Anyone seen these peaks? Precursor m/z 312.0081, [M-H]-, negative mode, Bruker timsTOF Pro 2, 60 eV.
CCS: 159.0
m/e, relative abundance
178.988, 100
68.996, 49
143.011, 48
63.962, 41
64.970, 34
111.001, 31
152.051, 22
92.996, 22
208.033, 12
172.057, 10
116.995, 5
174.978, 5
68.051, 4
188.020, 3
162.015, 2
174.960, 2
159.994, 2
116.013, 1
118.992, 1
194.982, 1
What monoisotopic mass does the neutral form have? 313.0151
Write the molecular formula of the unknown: C11H11ClF3NO2S
Determine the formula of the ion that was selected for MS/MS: C11H10ClF3NO2S-
Which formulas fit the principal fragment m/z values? 178.988 C7H3ClF3-; 143.011 C7H2F3-; 68.996 CF3-; 64.970 HO2S-; 63.962 O2S-
Predicted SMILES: O=S(=O)(NCC1CC1)c1ccc(Cl)cc1C(F)(F)F
